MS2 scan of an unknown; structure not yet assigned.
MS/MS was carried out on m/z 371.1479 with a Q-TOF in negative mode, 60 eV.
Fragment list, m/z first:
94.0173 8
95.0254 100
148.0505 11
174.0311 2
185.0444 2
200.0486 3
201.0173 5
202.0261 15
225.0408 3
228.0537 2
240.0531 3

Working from [M-H]-: M = 371.1479 + 1.0073 = 372.1552 Da.
We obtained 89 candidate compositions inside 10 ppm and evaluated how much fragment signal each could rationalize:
C17H20N6O4 +1.5 ppm, 98%
C15H22F2N6OS +2.1 ppm, 98%
C12H21ClN10O2 +3.8 ppm, 95%
C11H21N10O3P +4.3 ppm, 95%
Parsimony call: C17H20N6O4 (+1.5 ppm, RDBE 11) beats C15H22F2N6OS, which covers the fragments equally but needs more heteroatom kinds.
Fragment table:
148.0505 C7H6N3O-, loss of C10H13N3O3
95.0254 C4H3N2O-, loss of C13H16N4O3
Substructures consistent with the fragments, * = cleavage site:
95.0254 *c1cc(O)ncn1
Everything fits N-[2-(4-acetylpiperazin-1-yl)-6-methoxypyridin-3-yl]-6-hydroxypyrimidine-4-carboxamide, C17H20N6O4, SMILES N1(C(C)=O)CCN(c2nc(OC)ccc2NC(=O)c2cc(O)ncn2)CC1.
